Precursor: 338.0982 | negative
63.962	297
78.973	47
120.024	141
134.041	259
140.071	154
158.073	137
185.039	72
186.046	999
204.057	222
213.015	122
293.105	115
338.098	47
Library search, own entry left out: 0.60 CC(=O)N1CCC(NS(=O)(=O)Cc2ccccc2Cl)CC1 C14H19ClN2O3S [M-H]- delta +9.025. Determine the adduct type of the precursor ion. [M-H]-. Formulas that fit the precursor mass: C13H12F3N7O (-0.2 ppm), C15H18FN3O3S (+0.5 ppm), C10H22ClN7S2 (-3.5 ppm), C23H17NS (-7.9 ppm); 71 CHNOPSFCl formulas within 10 ppm. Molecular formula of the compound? C15H18FN3O3S. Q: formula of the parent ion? C15H17FN3O3S-. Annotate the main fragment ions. 213.015 C8H6FN2O2S-, 134.041 C8H5FN-, 63.962 O2S-. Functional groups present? lactam; nitrile; sulfonamide; benzene ring; aryl fluoride. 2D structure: CC1(C)NC(=O)CCC1NS(=O)(=O)Cc1ccc(F)cc1C#N. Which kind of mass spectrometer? Bruker timsTOF Pro 2. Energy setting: 40 eV. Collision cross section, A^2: 185.5.
